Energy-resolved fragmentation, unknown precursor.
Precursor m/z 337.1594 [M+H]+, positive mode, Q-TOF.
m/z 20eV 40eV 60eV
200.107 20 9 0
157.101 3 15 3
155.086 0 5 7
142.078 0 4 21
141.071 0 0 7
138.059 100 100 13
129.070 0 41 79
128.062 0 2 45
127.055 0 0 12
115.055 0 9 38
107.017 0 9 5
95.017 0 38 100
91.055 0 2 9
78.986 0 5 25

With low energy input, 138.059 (C4H12NO2S+) is the prominent product ion; with high energy input, 95.017 (C2H7O2S+) is.
Question: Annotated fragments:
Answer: 200.107 C13H14NO+; 157.101 C12H13+; 142.078 C11H10+; 138.059 C4H12NO2S+; 129.070 C10H9+; 128.062 C10H8+; 127.055 C10H7+; 115.055 C9H7+
Question: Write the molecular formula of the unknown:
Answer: C17H24N2O3S
Question: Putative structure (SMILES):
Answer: CN(CCS(C)(=O)=O)C(=O)NCC1CC12CCc1ccccc12
